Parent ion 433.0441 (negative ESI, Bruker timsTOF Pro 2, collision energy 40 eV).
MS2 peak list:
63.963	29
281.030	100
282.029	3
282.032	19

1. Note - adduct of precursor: [M+HCOO]-
2. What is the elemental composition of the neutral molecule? C15H21BrN2O3S
3. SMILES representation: CS(=O)(=O)CCNC(=O)NC(c1ccc(Br)cc1)C1CCC1
